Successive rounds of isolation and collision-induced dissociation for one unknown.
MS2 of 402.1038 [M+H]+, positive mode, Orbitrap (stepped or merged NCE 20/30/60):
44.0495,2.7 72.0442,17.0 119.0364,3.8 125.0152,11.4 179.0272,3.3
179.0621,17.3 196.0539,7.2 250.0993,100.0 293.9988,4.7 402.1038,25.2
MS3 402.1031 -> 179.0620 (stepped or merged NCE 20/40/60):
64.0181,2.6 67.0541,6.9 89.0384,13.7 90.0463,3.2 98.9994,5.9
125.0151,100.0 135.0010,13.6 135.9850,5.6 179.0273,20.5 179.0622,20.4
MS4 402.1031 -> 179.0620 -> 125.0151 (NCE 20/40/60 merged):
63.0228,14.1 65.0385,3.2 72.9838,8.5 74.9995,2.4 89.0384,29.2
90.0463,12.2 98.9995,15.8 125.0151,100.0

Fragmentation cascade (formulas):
C20H21ClN3O2S+ -(C9H9N3O2S)-> C11H12Cl+ -(C4H6)-> C7H6Cl+
Determine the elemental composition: C20H20ClN3O2S. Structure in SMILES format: O=C(NCCn1cnc2ccsc2c1=O)C1(c2ccc(Cl)cc2)CCCC1.
